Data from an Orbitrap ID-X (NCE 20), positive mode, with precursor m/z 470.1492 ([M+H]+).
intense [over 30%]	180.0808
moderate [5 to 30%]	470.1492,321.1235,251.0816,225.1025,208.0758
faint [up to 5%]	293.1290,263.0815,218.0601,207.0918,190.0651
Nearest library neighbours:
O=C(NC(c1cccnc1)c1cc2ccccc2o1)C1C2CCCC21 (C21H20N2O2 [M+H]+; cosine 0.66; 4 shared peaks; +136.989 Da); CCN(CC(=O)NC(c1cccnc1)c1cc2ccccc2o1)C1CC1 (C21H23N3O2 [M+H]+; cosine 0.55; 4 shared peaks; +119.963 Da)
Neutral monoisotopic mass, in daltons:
469.1425
Formula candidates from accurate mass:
C12H27ClF3N9OS2 (-0.3 ppm), C22H20F5N3O3 (-1.2 ppm), C15H29ClN7O4PS (-1.8 ppm), C12H30ClFN7O5PS (-4.3 ppm); 147 CHNOPSFCl formulas within 5 ppm
Suggest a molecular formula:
C22H20F5N3O3
Composition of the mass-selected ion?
C22H21F5N3O3+
Assign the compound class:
Benzazepines / Dibenzazepines
Connectivity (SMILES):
CC(C)(C(=O)NCC(F)(F)C(F)(F)F)C(=O)NC1C(=O)Nc2ccccc2-c2ccccc21
